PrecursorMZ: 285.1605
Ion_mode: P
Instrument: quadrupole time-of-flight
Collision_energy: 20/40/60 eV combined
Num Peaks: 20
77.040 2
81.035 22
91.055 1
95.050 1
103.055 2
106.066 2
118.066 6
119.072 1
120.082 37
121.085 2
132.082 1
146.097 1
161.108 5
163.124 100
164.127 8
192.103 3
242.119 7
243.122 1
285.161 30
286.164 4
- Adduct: [M+H]+
- Anyone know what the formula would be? C17H20N2O2
- Top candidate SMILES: O=C(CCc1ccco1)N1CCN(c2ccccc2)CC1
- Name: 3-(furan-2-yl)-1-(4-phenylpiperazin-1-yl)propan-1-one
